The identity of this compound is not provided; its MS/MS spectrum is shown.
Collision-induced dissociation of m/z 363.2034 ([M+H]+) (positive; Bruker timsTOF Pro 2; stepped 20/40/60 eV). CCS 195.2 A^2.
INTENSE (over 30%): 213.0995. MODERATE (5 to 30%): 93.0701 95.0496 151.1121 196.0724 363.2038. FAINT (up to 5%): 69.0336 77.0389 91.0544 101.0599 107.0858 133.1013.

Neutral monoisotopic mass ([M+H]+): 363.2034 - 1.0073 = 362.1961 Da
Taking C18H26N4O4 from the 42 candidates at 10 ppm (+2.0 ppm error, RDBE 8).
Consistent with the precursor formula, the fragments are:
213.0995 C8H13N4O3+, loss of C10H14O
196.0724 C8H10N3O3+, loss of C10H17NO
151.1121 C10H15O+, loss of C8H12N4O3
107.0858 C8H11+, loss of C10H16N4O4
101.0599 C5H9O2+, loss of C13H18N4O2
95.0496 C6H7O+, loss of C12H20N4O3
93.0701 C7H9+, loss of C11H18N4O4
For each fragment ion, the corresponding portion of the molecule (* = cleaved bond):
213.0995 *NC(=O)c1cn(C2COCC2OC)nn1
196.0724 *C(=O)c1cn(C2COCC2OC)nn1
151.1121 *C12CC3CC(C1)CC(O)(C3)C2
101.0599 *C1COCC1OC
Solution: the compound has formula C18H26N4O4 and SMILES COC1COCC1n1cc(C(=O)NC23CC4CC(CC(O)(C4)C2)C3)nn1.
